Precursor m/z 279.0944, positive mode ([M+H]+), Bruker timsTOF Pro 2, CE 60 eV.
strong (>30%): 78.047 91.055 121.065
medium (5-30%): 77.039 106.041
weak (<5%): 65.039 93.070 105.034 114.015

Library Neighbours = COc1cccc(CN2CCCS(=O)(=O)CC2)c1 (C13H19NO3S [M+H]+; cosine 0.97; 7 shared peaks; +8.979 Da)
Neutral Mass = 278.0867
Formula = C14H12F2N2O2
Groups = amide, methoxy, benzene ring, pyridine, aryl fluoride
Name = 3,5-difluoro-N-[(3-methoxyphenyl)methyl]pyridine-2-carboxamide
Smiles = COc1cccc(CNC(=O)c2ncc(F)cc2F)c1
